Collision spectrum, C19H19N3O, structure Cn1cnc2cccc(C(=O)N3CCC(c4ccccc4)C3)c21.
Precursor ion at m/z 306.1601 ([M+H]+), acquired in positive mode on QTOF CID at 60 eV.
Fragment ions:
77.0392 32 C6H5+
90.0345 76
91.0550 215 C7H7+
92.0499 100
104.0501 139
115.0545 50 C9H7+
116.0502 39 C8H6N+
116.0628 40 C9H8+
117.0459 100 C7H5N2+
118.0531 67 C7H6N2+
129.0694 35 C10H9+
131.0615 999 C8H7N2+
133.0763 103 C8H9N2+
145.0401 73 C8H5N2O+
159.0567 105 C9H7N2O+
188.0826 47 C10H10N3O+
CCS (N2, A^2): 174.4
